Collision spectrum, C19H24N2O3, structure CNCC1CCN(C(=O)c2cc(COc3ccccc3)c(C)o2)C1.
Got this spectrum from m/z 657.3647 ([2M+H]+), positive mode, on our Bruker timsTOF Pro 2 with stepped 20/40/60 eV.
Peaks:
BIG PEAKS [over 30%]:
329.1865 [C19H25N2O3+] 141.1022 [C7H13N2O+]
MID-SIZE PEAKS [5 to 30%]:
215.0714 [C13H11O3+]
Ion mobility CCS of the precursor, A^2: 253.3
